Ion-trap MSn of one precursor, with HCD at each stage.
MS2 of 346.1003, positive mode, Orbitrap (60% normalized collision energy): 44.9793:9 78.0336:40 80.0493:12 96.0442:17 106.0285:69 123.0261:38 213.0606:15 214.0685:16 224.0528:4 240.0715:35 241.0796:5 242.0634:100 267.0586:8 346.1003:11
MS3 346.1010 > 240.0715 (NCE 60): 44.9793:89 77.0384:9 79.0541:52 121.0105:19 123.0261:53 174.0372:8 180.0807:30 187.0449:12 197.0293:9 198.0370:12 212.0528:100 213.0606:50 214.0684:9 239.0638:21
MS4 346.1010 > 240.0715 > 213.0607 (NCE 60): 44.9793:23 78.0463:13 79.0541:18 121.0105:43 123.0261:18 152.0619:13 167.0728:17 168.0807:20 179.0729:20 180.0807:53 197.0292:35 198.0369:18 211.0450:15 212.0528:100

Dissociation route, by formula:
C20H16N3OS+ -(C6H4NO)-> C14H12N2S+ -(CHN)-> C13H11NS+
Ion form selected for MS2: [M+H]+. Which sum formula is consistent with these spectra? C20H15N3OS. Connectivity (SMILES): Cc1ccc2nc(-c3ccc(NC(=O)c4cccnc4)cc3)sc2c1.
